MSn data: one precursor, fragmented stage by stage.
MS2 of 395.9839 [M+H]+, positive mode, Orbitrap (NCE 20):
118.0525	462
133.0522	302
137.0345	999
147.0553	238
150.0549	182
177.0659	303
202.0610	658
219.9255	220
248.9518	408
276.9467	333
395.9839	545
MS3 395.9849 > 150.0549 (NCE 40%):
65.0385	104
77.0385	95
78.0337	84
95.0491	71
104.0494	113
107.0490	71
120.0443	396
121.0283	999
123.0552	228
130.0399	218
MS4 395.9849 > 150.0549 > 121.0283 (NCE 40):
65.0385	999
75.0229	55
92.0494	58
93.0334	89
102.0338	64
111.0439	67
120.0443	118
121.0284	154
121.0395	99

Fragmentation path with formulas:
C14H11IN3O3+ -(C6H3IN2O)-> C8H8NO2+ -(CH3N)-> C7H5O2+
FORMULA: C14H10IN3O3
SMILES: c1ccc(C#N)c(OCC(=O)NN=Cc2ccc(I)o2)c1
